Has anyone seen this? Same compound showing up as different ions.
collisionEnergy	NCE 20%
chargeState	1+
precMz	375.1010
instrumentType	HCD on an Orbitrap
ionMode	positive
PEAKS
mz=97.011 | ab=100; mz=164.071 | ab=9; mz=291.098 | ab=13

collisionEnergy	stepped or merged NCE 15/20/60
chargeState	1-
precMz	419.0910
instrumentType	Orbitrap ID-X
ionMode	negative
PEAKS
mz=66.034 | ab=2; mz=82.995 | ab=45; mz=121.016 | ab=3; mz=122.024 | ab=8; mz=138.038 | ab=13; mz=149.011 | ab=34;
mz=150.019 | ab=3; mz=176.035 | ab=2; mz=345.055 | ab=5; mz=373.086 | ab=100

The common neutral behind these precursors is 374.0937 from 375.1010 as [M+H]+, 374.0928 from 419.0910 as [M+HCOO]-.
{"formula": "C18H18N2O5S", "fragments": "from the [M+HCOO]- precursor, 373.086 C18H17N2O5S-, 149.011 C7H3NO3-, 138.038 C7H8NS-, 122.024 C6H4NO2-, 82.995 C4H3S-", "smiles": "O=C(Nc1ccc2c(c1)OCCO2)C1COCC(=O)N1Cc1cccs1"}
